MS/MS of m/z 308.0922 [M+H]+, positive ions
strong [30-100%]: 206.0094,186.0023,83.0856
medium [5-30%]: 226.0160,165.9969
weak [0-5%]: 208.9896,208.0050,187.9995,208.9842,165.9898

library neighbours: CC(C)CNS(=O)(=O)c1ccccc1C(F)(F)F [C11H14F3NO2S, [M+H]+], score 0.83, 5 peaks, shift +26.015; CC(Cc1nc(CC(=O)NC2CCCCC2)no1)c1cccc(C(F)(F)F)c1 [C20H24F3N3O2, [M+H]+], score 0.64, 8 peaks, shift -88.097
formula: C13H16F3NO2S
groups: sulfonamide, benzene ring, trifluoromethyl
smiles: O=S(=O)(NCC1CCCC1)c1ccccc1C(F)(F)F
name: N-(cyclopentylmethyl)-2-(trifluoromethyl)benzene-1-sulfonamide
instrument: Bruker timsTOF Pro 2
collision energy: 20 eV
ccs: 161.0
